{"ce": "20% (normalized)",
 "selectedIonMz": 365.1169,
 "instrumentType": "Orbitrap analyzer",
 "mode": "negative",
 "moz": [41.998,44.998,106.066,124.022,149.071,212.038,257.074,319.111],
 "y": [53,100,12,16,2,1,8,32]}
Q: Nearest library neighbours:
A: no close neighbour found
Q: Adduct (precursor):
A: [M+HCOO]-
Q: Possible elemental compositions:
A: C15H22ClFO4 (-1.1 ppm), C16H20N2O3S (-2.4 ppm), C9H17FN8O2S (+2.4 ppm); 29 CHNOPSFCl formulas within 5 ppm
Q: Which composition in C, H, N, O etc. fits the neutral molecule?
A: C16H20N2O3S
Q: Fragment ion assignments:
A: 319.111 C16H19N2O3S-, 257.074 C14H13N2OS-, 124.022 C6H6NS-, 106.066 C7H8N-, 41.998 CNO-
Q: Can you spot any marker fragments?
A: 41.998 = cyanate
Q: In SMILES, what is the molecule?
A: Cc1ccccc1NC(=O)NCC(OCCO)c1cccs1
